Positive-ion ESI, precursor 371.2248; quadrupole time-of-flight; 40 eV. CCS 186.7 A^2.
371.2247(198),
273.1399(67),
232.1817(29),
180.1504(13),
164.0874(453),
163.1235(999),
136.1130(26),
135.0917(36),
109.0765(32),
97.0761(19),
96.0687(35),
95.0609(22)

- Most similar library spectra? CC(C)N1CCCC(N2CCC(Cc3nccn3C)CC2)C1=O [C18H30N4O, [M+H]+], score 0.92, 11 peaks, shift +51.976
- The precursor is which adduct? [M+H]+
- Monoisotopic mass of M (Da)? 370.2169
- Possible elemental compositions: C23H31ClN2 (-0.1 ppm), C12H30N6O7 (-0.2 ppm), C21H27FN4O (+1.7 ppm), C15H29F3N4O3 (-4.5 ppm); 46 CHNOPSFCl formulas within 10 ppm
- What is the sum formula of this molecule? C21H27FN4O
- Which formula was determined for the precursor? C21H28FN4O+
- Canonical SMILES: Cn1ccnc1CC1CCN(C2CCCN(c3cccc(F)c3)C2=O)CC1
- Structure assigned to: 1'-(3-fluorophenyl)-4-[(1-methyl-1H-imidazol-2-yl)methyl]-[1,3'-bipiperidin]-2'-one
